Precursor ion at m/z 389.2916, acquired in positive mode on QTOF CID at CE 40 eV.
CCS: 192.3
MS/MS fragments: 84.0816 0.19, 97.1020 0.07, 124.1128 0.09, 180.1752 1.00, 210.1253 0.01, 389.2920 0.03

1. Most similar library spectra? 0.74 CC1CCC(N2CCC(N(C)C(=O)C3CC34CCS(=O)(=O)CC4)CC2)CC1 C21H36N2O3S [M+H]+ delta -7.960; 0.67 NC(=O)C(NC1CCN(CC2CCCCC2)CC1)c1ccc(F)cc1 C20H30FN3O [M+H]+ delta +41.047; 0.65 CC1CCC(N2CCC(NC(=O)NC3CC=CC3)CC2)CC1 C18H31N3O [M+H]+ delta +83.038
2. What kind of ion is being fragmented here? [M+H]+
3. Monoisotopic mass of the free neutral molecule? 388.2838
4. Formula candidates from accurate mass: C22H36N4O2 (+1.3 ppm), C19H40N4O2S (-7.4 ppm), C17H34F2N8 (-8.1 ppm); 18 CHNOPSFCl formulas within 10 ppm
5. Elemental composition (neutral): C22H36N4O2
6. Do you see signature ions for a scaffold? 84.0816 = tetrahydropyridinium (piperidine type)
7. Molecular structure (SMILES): CC1CCCC(N2CCC(NCC3CCC(c4nc(C5CC5)no4)O3)CC2)C1
